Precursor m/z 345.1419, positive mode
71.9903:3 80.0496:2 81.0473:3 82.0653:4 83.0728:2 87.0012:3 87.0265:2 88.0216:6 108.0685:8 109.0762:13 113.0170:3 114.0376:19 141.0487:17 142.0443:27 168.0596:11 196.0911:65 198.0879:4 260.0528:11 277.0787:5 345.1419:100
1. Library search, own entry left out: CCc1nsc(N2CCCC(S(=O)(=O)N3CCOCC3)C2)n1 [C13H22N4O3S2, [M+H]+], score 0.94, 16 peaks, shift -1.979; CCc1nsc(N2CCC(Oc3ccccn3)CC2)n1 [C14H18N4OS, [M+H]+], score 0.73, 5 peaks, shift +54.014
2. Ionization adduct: [M+H]+
3. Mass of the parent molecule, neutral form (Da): 344.1341
4. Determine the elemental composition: C14H24N4O2S2
5. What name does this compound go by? N-cyclopentyl-1-(3-ethyl-1,2,4-thiadiazol-5-yl)piperidine-3-sulfonamide
6. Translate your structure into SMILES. CCc1nsc(N2CCCC(S(=O)(=O)NC3CCCC3)C2)n1
7. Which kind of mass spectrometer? Bruker timsTOF Pro 2
8. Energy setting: stepped 20/40/60 eV
9. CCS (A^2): 175.8
